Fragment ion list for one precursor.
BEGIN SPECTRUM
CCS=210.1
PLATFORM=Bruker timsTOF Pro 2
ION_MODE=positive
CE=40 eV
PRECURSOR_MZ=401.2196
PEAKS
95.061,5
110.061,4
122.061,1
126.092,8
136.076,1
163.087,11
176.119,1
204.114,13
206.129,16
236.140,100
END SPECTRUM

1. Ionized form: [M+H]+
2. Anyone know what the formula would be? C21H28N4O4
3. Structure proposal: COc1ccc(NC(=O)CCN2CCC(OC)(c3nc(C4CC4)no3)CC2)cc1
